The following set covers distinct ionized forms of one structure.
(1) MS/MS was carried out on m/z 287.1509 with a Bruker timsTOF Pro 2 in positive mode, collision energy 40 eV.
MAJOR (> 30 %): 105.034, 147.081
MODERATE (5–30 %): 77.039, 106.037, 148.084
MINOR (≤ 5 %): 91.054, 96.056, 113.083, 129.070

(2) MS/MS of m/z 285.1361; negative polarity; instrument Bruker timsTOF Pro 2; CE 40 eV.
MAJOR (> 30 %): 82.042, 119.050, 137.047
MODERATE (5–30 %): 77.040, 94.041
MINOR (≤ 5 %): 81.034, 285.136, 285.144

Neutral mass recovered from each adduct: 286.1436 from 287.1509 as [M+H]+; 286.1434 from 285.1361 as [M-H]-.
1. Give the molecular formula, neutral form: C15H18N4O2
2. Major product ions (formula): from the [M-H]- precursor, 137.047 C5H5N4O-, 119.050 C8H7O-, 94.041 C4H4N3-, 82.042 C3H4N3-, 77.040 C6H5-
3. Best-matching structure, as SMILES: O=C(NCCc1ncn[nH]1)C1(c2ccccc2)CCCO1
